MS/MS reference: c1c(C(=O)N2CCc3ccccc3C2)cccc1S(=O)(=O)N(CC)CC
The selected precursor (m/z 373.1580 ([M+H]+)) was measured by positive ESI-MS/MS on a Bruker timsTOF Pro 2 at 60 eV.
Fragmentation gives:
strong (>30%): 77.039 104.026 105.034
medium (5-30%): 72.081 76.031 91.054 92.026 93.034 115.055 117.071 120.021 121.029 142.066 165.070 168.996 178.079 192.082 193.089 221.084 237.115
